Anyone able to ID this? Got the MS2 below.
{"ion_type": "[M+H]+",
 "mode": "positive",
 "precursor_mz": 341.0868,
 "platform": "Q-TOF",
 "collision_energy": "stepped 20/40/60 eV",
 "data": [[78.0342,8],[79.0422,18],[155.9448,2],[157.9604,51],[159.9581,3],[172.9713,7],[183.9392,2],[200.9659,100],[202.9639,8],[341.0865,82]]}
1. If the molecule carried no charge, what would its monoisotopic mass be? 340.0786
2. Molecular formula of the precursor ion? C15H22BrN2O2+
3. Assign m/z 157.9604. C5H5BrN+
4. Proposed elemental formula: C15H21BrN2O2
5. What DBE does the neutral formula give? 6
6. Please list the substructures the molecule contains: amide; alcohol; pyridine; aryl bromide
7. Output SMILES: CC(CO)(NC(=O)c1ccncc1Br)C1CCCCC1
